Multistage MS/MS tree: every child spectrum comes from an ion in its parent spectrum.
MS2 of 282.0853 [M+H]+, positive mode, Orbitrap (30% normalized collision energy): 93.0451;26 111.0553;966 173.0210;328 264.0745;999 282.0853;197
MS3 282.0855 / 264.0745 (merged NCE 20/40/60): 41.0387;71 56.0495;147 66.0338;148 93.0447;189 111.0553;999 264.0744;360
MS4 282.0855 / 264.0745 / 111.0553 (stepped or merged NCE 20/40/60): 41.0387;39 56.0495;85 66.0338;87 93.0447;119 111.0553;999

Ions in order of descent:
C13H11F3N3O+, minus H2O gives C13H9F3N3+
FORMULA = C13H10F3N3O
SMILES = Nc1ccc(NC(=O)c2ccc(C(F)(F)F)cc2)nc1
NAME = TFAP
